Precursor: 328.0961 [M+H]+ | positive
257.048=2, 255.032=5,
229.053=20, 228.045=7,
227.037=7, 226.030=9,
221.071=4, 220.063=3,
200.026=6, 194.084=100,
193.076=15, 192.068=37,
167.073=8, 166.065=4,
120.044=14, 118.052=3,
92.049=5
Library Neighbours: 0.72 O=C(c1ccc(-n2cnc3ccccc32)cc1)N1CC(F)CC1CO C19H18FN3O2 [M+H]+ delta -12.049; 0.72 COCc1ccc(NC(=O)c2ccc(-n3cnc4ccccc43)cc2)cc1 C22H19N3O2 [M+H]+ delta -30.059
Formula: C16H14ClN5O
Precursor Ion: C16H15ClN5O+
Smiles: CCNC(=O)c1nnn(-c2cccc(Cl)c2)c1-c1cccnc1
Name: 1-(3-CHLOROPHENYL)-N-ETHYL-5-(PYRIDIN-3-YL)-1H-1,2,3-TRIAZOLE-4-CARBOXAMIDE
Instrument: Orbitrap ID-X
Collision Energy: NCE 60
